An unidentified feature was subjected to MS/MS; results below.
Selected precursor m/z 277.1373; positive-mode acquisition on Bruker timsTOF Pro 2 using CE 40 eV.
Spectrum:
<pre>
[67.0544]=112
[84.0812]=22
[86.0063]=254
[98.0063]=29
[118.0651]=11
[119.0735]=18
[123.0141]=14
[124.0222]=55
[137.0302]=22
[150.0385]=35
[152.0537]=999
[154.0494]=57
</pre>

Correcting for [M+H]+, the parent compound comes out at 277.1373 - 1.0073 = 276.1300 Da.
Within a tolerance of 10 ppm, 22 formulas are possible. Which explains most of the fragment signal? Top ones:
C15H20N2OS +1.4 ppm, 96%
C12H21FN2O2S -2.7 ppm, 94%
C8H17FN8S +7.0 ppm, 96%
Both C15H20N2OS and C8H17FN8S account for the product ions equally. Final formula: C15H20N2OS (+1.4 ppm, RDBE 7).
Working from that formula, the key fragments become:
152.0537 C8H10NS+, loss of C7H11NO
150.0385 C8H8NS+, loss of C7H13NO
124.0222 C6H6NS+, loss of C9H15NO
86.0063 C3H4NS+, loss of C12H17NO
67.0544 C5H7+, loss of C10H14N2OS
Note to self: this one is O=C(CC1C=CCC1)NC1(c2nccs2)CCCC1, C15H20N2OS.
Spatial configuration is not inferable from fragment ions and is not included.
